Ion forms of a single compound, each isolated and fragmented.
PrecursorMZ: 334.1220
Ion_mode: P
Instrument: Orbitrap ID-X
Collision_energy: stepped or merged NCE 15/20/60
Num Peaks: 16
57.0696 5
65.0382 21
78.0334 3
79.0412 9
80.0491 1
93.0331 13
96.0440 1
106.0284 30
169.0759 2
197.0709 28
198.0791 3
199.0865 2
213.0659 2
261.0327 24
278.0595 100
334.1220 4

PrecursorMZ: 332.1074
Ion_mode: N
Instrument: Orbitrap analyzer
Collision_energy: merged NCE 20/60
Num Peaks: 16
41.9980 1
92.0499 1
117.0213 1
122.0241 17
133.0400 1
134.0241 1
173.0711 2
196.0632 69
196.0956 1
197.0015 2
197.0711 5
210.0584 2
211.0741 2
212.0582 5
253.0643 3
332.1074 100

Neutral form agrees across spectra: 333.1147 from 334.1220 as [M+H]+, 333.1147 from 332.1074 as [M-H]-.
1. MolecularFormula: C16H19N3O3S
2. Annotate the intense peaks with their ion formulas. from the [M+H]+ precursor, 278.0595 C12H12N3O3S+; 261.0327 C12H9N2O3S+; 197.0709 C12H9N2O+; 106.0284 C6H4NO+; 79.0412 C5H5N+
3. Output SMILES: CC(C)(C)NS(=O)(=O)c1ccc(NC(=O)c2ccncc2)cc1
